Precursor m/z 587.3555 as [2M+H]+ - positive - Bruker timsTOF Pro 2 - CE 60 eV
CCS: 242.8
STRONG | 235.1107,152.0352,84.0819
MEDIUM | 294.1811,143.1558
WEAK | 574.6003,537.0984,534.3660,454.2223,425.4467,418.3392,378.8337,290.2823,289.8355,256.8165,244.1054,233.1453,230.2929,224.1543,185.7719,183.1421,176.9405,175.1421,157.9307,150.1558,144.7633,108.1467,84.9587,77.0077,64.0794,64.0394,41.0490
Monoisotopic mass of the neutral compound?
293.1739
Based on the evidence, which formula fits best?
C15H23N3O3
Which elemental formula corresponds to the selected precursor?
C30H47N6O6+
List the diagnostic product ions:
84.0819 = tetrahydropyridinium (piperidine type)
Elucidated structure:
COc1cc(=O)[nH]cc1C(=O)N1CCCC(NC(C)C)C1
